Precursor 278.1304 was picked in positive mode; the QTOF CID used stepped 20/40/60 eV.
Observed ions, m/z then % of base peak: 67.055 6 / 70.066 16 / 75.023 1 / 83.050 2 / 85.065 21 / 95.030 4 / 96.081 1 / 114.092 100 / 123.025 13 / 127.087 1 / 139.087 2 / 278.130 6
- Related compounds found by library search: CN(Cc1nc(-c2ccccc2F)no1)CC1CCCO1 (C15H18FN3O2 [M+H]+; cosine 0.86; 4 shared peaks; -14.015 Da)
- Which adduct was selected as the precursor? [M+H]+
- Chemical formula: C14H16FN3O2
- Composition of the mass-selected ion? C14H17FN3O2+
- What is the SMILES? Fc1ccccc1-c1nc(CNC2CCCOC2)no1
